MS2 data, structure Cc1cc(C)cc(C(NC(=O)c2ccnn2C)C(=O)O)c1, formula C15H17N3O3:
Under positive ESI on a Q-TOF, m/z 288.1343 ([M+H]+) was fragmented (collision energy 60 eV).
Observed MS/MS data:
<peaks>
77.0398 33 "C6H5+"
79.0551 29
83.0614 48 "C4H7N2+"
91.0553 74 "C7H7+"
105.0707 100 "C8H9+"
109.0403 46 "C5H5N2O+"
133.0657 64 "C9H9O+"
160.0764 42 "C10H10NO+"
</peaks>
